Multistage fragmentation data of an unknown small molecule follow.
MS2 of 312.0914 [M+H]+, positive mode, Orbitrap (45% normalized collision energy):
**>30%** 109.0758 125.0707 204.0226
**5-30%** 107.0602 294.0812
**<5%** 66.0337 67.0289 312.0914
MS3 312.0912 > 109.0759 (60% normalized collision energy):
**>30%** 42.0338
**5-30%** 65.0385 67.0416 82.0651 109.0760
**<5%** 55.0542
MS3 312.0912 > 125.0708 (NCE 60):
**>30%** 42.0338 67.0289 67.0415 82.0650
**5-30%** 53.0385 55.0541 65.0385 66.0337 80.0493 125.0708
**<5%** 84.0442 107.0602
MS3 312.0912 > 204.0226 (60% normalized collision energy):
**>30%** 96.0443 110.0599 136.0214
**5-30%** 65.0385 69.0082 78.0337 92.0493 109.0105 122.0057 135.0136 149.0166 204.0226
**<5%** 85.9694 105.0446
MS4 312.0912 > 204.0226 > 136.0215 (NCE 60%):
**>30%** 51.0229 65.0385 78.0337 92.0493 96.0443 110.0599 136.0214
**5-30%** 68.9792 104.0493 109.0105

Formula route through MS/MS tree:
C15H14N5OS+ -(C9H5N3OS)-> C6H9N2+
C15H14N5OS+ -(C6H8N2)-> C9H6N3OS+
1. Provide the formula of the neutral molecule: C15H13N5OS
2. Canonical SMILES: Cc1cc(C)nc(C(=O)Nc2nc(-c3ccccn3)cs2)n1
